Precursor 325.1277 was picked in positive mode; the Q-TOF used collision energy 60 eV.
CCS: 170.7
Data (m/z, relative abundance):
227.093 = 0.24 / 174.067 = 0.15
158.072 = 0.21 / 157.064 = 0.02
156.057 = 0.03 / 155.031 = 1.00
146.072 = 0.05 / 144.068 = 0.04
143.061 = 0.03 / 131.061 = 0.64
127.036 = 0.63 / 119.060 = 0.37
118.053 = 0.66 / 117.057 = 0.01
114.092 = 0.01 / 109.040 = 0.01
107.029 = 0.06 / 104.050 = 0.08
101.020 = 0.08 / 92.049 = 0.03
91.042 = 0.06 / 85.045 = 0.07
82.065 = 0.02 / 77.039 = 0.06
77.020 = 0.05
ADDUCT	[M+H]+
NEUTRAL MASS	324.1198
PRECURSOR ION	C15H16F3N4O+
FRAGMENTS	227.093 C12H11N4O+, 131.061 C8H7N2+, 119.060 C7H7N2+, 118.053 C7H6N2+, 85.045 C5H6F+
DIAGNOSTIC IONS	77.039 = phenyl
FORMULA	C15H15F3N4O
RDBE	9
GROUPS	benzene ring; imidazole; trifluoromethyl
SMILES	CCC(CC(F)(F)F)c1nc(Cn2cnc3ccccc32)no1
